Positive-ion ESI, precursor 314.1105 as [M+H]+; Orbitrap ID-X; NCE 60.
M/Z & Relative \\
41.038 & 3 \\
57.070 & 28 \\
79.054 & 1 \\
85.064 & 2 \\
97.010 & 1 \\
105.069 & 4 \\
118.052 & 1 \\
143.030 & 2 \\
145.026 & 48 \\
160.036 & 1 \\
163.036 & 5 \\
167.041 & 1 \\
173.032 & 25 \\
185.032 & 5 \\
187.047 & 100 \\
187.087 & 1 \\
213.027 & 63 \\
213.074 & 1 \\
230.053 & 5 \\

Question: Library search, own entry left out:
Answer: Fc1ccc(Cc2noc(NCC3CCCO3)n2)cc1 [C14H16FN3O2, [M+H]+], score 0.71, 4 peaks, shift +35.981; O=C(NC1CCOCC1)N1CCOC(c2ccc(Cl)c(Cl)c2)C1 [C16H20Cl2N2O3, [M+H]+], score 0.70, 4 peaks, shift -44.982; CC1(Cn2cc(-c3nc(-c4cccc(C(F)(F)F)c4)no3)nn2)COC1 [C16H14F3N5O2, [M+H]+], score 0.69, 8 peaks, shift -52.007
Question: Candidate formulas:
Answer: C13H25Cl2NOS (-0.5 ppm), C14H14F3N3O2 (-1.9 ppm), C10H20ClN3O6 (-2.7 ppm), C15H18F2NO2P (-3.5 ppm), C10H24N3O2PS2 (-4.9 ppm); 24 CHNOPSFCl formulas within 5 ppm
Question: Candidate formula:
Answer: C14H14F3N3O2
Question: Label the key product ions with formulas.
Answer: 213.027 C9H4F3N2O+; 187.047 C8H6F3N2+; 145.026 C7H4F3+
Question: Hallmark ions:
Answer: 57.070 = butyl cation
Question: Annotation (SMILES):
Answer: CCCCC(=O)Nc1nnc(-c2ccc(C(F)(F)F)cc2)o1
